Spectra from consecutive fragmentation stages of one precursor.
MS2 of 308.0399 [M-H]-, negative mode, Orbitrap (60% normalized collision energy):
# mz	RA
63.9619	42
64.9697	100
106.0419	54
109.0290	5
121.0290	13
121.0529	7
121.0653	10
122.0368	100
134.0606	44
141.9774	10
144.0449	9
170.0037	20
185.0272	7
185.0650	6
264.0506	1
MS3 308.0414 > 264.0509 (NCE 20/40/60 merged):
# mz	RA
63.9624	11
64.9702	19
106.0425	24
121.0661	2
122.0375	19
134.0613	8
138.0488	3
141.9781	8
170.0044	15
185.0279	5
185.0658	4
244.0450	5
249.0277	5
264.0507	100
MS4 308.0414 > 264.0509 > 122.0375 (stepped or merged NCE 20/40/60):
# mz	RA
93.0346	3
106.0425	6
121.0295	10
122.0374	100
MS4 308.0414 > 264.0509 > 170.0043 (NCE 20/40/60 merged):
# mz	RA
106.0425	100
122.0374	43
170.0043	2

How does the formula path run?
C11H12F2NO5S- -(CO2)-> C10H12F2NO3S- -(C3H6F2NOS)-> C7H6O2-
{"formula": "C11H13F2NO5S", "smiles": "c1cc(OC)cc(CC(=O)O)c1S(=O)(=O)NCC(F)F"}
